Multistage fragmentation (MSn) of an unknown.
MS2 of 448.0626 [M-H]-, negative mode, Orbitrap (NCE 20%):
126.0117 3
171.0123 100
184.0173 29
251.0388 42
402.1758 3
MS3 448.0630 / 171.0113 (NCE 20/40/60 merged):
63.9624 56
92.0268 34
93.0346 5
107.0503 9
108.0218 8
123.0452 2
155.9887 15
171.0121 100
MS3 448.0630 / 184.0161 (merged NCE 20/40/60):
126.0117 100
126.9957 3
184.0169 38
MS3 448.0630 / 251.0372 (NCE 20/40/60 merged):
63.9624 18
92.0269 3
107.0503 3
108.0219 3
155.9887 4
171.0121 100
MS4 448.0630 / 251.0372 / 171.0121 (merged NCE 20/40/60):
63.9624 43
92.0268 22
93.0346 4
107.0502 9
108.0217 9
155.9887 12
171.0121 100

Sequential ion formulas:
C21H19ClNO6S-, minus C14H12ClNO3 gives C7H7O3S-
C21H19ClNO6S-, minus C13H12O4S gives C8H7ClNO2-
formula	C21H20ClNO6S
smiles	O=S(=O)(c1ccc(OC)cc1)C(CNC(=O)COc1ccc(Cl)cc1)c1ccco1
